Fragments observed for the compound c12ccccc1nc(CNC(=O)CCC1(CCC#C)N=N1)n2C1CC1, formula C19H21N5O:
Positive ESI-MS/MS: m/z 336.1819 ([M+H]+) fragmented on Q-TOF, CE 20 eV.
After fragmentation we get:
171.092|100
188.119|36
214.098|5
308.176|24
